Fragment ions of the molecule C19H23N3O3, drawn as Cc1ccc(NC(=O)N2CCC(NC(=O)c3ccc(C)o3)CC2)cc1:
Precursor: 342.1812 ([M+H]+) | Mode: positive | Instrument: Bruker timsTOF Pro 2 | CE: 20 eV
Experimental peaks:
m/z:235.109; height:100 / m/z:109.029; height:11 / m/z:126.055; height:10 / m/z:209.129; height:4 / m/z:342.182; height:3 / m/z:192.103; height:2
CCS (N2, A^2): 186.9
